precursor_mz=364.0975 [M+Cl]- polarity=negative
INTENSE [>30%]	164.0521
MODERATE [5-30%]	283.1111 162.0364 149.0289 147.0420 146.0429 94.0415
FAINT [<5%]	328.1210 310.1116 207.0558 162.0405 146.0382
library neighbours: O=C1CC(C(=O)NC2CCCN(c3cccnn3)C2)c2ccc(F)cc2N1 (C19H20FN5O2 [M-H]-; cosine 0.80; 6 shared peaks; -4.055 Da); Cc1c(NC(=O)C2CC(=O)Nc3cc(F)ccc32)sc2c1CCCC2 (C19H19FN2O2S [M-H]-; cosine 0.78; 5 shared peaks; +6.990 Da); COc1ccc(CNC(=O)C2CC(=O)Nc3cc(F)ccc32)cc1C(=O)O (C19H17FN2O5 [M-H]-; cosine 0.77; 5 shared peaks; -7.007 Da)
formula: C16H16FN5O2
fragments: 328.1210 C16H15FN5O2-; 310.1116 C16H13FN5O-; 164.0521 C9H7FNO-; 162.0364 C9H5FNO-; 146.0429 C9H5FN-; 94.0415 C4H4N3-
neutral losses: ClH (hydrogen chloride) to 328.1210
smiles: O=C1CC(C(=O)NCCNc2cnccn2)c2ccc(F)cc2N1
instrument: Bruker timsTOF Pro 2
collision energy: 40 eV
ccs: 182.5
